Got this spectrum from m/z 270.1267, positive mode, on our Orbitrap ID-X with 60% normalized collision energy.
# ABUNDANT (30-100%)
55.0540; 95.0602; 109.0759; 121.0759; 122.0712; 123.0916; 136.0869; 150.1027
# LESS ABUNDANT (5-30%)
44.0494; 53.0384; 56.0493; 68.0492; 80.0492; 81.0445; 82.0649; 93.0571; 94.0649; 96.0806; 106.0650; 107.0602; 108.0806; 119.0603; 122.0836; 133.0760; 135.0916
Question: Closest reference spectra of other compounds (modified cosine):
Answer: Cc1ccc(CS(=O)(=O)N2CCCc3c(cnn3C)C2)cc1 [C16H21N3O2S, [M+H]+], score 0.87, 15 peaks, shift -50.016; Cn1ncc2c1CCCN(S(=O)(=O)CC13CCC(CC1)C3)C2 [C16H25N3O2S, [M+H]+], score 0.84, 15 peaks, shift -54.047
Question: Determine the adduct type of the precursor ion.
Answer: [M+H]+
Question: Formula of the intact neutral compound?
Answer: C12H19N3O2S
Question: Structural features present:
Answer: sulfonamide, pyrazole
Question: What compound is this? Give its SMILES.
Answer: C=CCCS(=O)(=O)N1CCCc2c(cnn2C)C1
